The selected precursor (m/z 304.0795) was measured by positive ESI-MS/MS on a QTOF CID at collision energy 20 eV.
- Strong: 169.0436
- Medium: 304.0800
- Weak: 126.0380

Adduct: [M+H]+
Formula: C11H17N3O3S2
Fragments: 169.0436 C7H9N2OS+, 126.0380 C6H8NS+
Smiles: Cc1nc(CCNC(=O)N2CCS(=O)(=O)CC2)cs1
